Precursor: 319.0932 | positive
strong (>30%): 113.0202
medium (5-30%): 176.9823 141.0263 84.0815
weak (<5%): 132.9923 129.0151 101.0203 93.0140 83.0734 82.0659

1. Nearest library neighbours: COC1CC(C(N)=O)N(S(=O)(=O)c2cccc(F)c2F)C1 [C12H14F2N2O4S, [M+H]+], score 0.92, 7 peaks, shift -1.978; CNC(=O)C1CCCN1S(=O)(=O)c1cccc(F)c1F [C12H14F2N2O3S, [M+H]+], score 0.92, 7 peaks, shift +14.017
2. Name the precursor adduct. [M+H]+
3. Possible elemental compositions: C13H16F2N2O3S (+3.0 ppm), C10H23ClN2O3S2 (+6.5 ppm), C13H19ClF4S (+8.5 ppm); 73 CHNOPSFCl formulas within 10 ppm
4. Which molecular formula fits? C13H16F2N2O3S
5. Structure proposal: CNC(=O)C1CCCCN1S(=O)(=O)c1cccc(F)c1F
6. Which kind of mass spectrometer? Bruker timsTOF Pro 2
7. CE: 60 eV
8. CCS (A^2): 162.0
